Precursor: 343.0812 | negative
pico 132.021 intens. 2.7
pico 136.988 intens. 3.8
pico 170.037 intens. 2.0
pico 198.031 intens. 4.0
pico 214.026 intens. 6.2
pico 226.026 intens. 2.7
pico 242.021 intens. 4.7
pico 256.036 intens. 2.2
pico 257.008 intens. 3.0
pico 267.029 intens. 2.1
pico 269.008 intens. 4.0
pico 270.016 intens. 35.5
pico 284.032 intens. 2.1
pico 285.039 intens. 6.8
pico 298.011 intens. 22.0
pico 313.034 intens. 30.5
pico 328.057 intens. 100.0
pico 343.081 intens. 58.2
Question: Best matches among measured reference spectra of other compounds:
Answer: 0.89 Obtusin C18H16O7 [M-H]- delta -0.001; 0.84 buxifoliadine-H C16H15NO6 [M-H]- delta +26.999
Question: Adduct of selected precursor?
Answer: [M-H]-
Question: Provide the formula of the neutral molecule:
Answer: C18H16O7
Question: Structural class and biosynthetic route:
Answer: Shikimates and Phenylpropanoids > Flavonoids > Flavones
Question: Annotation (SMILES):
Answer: c1(O)c(OC)c(OC)cc2oc(-c3ccc(OC)c(O)c3)cc(=O)c12
Question: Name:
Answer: Eupatorin
Question: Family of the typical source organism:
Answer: Asteraceae
Question: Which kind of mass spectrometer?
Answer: Orbitrap ID-X
Question: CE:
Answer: NCE 20/30/60 merged
